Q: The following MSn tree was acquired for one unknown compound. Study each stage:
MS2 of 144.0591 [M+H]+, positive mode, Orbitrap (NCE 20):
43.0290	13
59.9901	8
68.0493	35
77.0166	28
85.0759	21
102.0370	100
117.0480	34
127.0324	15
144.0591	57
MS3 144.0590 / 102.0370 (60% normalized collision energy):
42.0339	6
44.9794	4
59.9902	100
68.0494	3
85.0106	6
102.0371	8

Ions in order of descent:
C5H10N3S+, minus CH2N2 gives C4H8NS+
{"formula": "C5H9N3S", "smiles": "N#CCCCSC(=N)N", "name": "Kevetrin"}
